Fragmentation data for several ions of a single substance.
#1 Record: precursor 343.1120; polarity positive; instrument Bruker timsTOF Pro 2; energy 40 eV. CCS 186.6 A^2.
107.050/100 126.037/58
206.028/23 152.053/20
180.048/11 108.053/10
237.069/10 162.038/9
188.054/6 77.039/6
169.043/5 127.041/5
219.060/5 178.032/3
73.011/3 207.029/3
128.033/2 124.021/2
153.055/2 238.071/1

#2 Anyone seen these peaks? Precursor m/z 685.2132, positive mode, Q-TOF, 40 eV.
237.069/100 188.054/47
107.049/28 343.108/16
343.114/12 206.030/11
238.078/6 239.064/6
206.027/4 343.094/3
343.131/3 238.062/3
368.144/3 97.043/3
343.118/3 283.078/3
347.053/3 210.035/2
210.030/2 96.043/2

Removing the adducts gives 342.1047 from 343.1120 as [M+H]+; 342.1030 from 685.2132 as [2M+H]+.
formula	C18H18N2O3S
fragments	from the [M+H]+ precursor, 237.069 C11H13N2O2S+; 206.028 C10H8NO2S+; 180.048 C9H10NOS+; 152.053 C8H10NS+; 107.050 C7H7O+
smiles	CC1Sc2ccc(C(=O)N(C)Cc3ccc(O)cc3)cc2NC1=O
name	N-[(4-hydroxyphenyl)methyl]-N,2-dimethyl-3-oxo-3,4-dihydro-2H-1,4-benzothiazine-6-carboxamide
